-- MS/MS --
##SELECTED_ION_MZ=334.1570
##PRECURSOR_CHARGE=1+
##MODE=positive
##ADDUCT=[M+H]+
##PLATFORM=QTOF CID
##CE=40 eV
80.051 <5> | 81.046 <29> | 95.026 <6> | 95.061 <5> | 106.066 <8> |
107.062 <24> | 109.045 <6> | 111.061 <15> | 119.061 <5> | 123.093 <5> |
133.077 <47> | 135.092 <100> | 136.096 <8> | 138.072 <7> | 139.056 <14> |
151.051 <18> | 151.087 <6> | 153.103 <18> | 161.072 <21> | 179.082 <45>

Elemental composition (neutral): C17H20FN3O3. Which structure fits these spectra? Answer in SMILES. O=C(NCc1ccc(CO)c(F)c1)C1CCCOC1c1ccn[nH]1. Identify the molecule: (2R,3R)-N-{[3-fluoro-4-(hydroxymethyl)phenyl]methyl}-2-(1H-pyrazol-5-yl)oxane-3-carboxamide.
